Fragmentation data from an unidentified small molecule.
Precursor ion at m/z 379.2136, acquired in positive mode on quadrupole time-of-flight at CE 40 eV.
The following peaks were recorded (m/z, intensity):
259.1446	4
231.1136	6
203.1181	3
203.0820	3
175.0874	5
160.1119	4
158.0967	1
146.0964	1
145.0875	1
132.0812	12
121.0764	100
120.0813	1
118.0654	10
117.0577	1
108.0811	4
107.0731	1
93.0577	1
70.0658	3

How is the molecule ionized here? [M+H]+
Exact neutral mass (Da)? 378.2056
Parent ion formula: C22H27N4O2+
Which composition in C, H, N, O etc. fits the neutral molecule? C22H26N4O2
Substructures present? amide, lactam, aniline nitrogen, benzene ring, pyridine, pyrrolidine
SMILES: CN1C(=O)CC(C(=O)N2CCC(N(C)c3ccccc3)C2)C1c1cccnc1
Any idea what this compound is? rac-(4R,5R)-1-methyl-4-{3-[methyl(phenyl)amino]pyrrolidine-1-carbonyl}-5-(pyridin-3-yl)pyrrolidin-2-one
